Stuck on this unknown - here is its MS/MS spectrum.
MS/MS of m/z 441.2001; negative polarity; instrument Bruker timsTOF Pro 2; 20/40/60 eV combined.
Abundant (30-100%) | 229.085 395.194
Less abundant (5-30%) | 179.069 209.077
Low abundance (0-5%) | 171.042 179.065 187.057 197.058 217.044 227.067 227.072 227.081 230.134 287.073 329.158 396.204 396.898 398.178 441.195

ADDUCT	[M+HCOO]-
FORMULA	C21H27F3N2O2
GROUPS	urea; benzene ring; trifluoromethyl
SMILES	O=C(NCC1(c2cccc(C(F)(F)F)c2)CCOCC1)N1CC(C2CCC2)C1
NAME	3-cyclobutyl-N-({4-[3-(trifluoromethyl)phenyl]oxan-4-yl}methyl)azetidine-1-carboxamide
